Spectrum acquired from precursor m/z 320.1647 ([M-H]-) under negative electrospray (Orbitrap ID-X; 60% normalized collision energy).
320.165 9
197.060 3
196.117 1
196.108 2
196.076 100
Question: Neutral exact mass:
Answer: 321.1729
Question: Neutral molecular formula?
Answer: C21H23NO2
Question: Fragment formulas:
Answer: 197.060 C13H9O2-, 196.076 C13H10NO-
Question: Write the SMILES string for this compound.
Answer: c1ccc(C(=O)c2ccc(NC(=O)CCC3CCCC3)cc2)cc1
Question: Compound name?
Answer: N-(4-benzoylphenyl)-3-cyclopentylpropanamide
